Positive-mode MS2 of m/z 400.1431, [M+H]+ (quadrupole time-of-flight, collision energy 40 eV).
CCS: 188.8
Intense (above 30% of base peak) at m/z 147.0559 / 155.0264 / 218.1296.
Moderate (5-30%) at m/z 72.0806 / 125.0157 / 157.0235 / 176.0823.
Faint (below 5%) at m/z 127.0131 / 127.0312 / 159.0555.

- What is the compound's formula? C21H22ClN3O3
- Putative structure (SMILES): O(C)c1ccc(Cl)cc1CC(=O)N(Cc1nc2ccccc2c(=O)[nH]1)C(C)C
